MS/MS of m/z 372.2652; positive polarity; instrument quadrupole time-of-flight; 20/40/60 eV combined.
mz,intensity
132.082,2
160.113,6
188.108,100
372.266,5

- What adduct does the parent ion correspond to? [M+H]+
- What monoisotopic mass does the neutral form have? 371.2573
- Major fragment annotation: 188.108 C12H14NO+, 160.113 C11H14N+
- Which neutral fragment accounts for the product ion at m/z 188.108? C10H20N2O
- what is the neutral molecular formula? C22H33N3O2
- Unsaturation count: 8
- Annotated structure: O=C(c1ccc(N2CCCCC2)cc1)N1CCN(CC2CCOCC2)CC1
- Structure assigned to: 1-[(oxan-4-yl)methyl]-4-[4-(piperidin-1-yl)benzoyl]piperazine
